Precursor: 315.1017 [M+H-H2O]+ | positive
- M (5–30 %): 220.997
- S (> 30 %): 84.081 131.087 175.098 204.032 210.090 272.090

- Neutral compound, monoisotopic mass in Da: 332.1040
- Deduce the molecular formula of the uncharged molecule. C16H17ClN4O2
- Note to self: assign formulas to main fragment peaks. 204.032 C10H7ClN3+, 175.098 C9H11N4+, 84.081 C5H10N+
- Best-matching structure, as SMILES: O=C1CCCC(CNC(=O)c2ccn(-c3ccccc3Cl)n2)N1
- MS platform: Bruker timsTOF Pro 2
- Collision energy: 40 eV
- CCS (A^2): 172.2
